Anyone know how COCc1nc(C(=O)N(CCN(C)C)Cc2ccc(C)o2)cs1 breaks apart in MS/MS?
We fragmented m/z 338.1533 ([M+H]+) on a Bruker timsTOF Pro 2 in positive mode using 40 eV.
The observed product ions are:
strong (>30%): 95.0498
medium (5-30%): 199.0539 167.0278
weak (<5%): 156.0117 127.0091
CCS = 181.4
